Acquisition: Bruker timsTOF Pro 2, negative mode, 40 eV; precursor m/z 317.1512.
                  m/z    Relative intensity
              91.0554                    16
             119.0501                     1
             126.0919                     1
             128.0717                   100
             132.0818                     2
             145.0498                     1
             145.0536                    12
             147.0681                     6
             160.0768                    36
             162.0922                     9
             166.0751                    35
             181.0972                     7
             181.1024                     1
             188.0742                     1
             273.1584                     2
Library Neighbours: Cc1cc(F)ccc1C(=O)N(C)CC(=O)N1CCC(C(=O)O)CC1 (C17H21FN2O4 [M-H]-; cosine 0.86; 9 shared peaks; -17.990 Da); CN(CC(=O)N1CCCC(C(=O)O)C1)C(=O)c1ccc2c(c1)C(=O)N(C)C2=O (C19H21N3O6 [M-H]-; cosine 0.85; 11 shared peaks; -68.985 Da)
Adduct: [M-H]-
Neutral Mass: 318.1580
Candidate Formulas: C10H22N8O2S (-0.5 ppm), C17H22N2O4 (+1.6 ppm), C20H21F3 (-3.3 ppm), C16H25F2O2P (+7.7 ppm); 33 CHNOPSFCl formulas within 10 ppm
Formula: C17H22N2O4
Fragments: 181.0972 C9H13N2O2-; 166.0751 C8H10N2O2-; 162.0922 C10H12NO-; 160.0768 C10H10NO-; 145.0536 C9H7NO-; 128.0717 C6H10NO2-; 91.0554 C7H7-
Smiles: Cc1ccc(C(=O)N(C)CC(=O)N2CCCC(C(=O)O)C2)cc1
